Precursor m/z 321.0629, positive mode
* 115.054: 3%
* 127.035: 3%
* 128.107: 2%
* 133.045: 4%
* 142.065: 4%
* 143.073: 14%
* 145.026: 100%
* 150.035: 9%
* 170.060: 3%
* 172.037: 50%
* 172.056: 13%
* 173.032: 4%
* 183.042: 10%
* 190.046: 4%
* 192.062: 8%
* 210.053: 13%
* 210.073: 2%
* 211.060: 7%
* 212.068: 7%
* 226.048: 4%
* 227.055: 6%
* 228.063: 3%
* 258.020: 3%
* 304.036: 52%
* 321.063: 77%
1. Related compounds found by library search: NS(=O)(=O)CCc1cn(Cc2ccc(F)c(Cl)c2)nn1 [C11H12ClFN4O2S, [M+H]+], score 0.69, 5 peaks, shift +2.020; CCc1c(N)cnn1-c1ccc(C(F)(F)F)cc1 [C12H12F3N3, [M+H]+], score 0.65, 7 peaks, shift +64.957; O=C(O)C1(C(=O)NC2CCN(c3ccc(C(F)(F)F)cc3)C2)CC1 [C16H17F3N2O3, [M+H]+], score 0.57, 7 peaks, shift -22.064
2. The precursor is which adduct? [M+H]+
3. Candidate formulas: C11H11F3N4O2S (+0.4 ppm), C16H8N4O4 (+3.3 ppm), C7H18FN4O3PS2 (+4.5 ppm), C9H18Cl2N2O6 (+4.5 ppm); 43 CHNOPSFCl formulas within 5 ppm
4. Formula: C11H11F3N4O2S
5. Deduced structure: NS(=O)(=O)CCc1cn(-c2ccccc2C(F)(F)F)nn1
6. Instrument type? Orbitrap ID-X, MSn scans merged into one pseudo-MS2
7. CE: merged NCE 15/20/30/40/60
